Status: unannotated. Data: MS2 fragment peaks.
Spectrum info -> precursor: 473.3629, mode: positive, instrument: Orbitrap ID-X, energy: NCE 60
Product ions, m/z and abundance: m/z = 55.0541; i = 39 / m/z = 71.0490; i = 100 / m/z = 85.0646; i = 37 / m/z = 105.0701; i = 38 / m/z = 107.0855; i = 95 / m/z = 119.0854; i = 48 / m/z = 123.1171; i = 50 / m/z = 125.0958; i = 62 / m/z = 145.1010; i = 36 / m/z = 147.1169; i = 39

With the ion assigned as [M+H-H2O]+, the free molecule has mass 473.3629 + 17.0033 = 490.3662.
Mass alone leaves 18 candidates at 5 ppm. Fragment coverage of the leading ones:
C23H50N6O3S -0.7 ppm, 93%
C30H50O5 +0.7 ppm, 100%
C28H47FN4O2 -4.3 ppm, 100%
Rather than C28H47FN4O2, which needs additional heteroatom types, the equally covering C30H50O5 is selected (+0.7 ppm, RDBE 6).
Fragment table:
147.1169 C11H15+, loss of C19H34O4
125.0958 C8H13O+, loss of C22H36O3
123.1171 C9H15+, loss of C21H34O4
119.0854 C9H11+, loss of C21H38O4
107.0855 C8H11+, loss of C22H38O4
71.0490 C4H7O+, loss of C26H42O3
55.0541 C4H7+, loss of C26H42O4
Substructure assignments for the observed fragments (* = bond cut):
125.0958 *C1(C)CCC(C(*)(C)C)O1
Record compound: Cycloastragenol [C30H50O5] CC(C)(O)C1CCC(C)(C2C(O)CC3(C)C4CC(O)C5C(C)(C)C(O)CCC56CC46CCC23C)O1
Stereochemistry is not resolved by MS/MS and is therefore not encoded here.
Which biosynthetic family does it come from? Terpenoids > Triterpenoids > Cycloartane triterpenoids
Predominant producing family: Fabaceae
